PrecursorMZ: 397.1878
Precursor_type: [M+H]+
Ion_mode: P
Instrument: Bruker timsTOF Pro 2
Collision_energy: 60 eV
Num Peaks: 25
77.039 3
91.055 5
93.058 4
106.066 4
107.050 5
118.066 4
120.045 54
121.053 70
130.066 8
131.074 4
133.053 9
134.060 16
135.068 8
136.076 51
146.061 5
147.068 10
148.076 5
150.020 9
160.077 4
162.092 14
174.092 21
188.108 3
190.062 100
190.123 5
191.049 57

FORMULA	C21H24N4O4
NAME	N-[1-(2-methoxyphenyl)piperidin-4-yl]-3,6-dimethyl-4-oxo-3H,4H-furo[2,3-d]pyrimidine-5-carboxamide
SMILES	COc1ccccc1N1CCC(NC(=O)c2c(C)oc3ncn(C)c(=O)c23)CC1
